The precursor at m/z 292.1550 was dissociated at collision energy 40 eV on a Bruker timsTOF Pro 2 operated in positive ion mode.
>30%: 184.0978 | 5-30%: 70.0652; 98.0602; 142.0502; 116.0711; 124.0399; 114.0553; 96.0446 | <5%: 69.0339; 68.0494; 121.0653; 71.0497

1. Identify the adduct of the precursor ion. [M+H]+
2. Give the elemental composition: C16H21NO4
3. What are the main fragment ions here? 184.0978 C9H14NO3+; 98.0602 C5H8NO+; 70.0652 C4H8N+
4. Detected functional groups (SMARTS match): carboxylic acid; amide; benzene ring; pyrrolidine
5. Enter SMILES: Cc1cccc(OCCCC(=O)N2CCC(C(=O)O)C2)c1
